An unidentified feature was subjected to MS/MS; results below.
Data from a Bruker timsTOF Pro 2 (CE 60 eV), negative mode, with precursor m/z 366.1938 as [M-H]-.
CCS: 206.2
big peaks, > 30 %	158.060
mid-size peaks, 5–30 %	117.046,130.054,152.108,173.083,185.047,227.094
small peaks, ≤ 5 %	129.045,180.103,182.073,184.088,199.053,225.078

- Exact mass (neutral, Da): 367.2008
- m/z 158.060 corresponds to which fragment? C10H8NO-
- Fragment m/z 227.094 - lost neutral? C8H13NO
- What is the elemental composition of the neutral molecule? C20H25N5O2
- Structure, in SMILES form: Cn1cnnc1-c1ccc(NC(=O)C2CC(=O)N(C3CCCCC3)C2)cc1
